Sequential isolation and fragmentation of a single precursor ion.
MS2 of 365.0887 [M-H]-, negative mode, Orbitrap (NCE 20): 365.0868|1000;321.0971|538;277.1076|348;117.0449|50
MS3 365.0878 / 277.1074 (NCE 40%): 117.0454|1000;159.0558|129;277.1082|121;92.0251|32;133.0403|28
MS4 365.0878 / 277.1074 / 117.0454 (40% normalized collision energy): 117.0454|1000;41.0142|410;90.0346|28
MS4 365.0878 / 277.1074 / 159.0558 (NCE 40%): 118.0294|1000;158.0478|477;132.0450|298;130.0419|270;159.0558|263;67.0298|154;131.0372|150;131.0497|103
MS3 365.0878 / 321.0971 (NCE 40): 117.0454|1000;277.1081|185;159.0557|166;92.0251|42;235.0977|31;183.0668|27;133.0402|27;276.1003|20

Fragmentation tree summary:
C18H13N4O5-, minus C2O4 gives C16H13N4O-
C18H13N4O5-, minus CO2 gives C17H13N4O3-
{"formula": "C18H14N4O5", "name": "5-))2-(3-Carboxyanilino)pyrimidin-4-yl(amino(-2-hydroxybenzoic acid", "smiles": "O=C(O)c1cccc(Nc2nccc(Nc3ccc(O)c(C(=O)O)c3)n2)c1"}
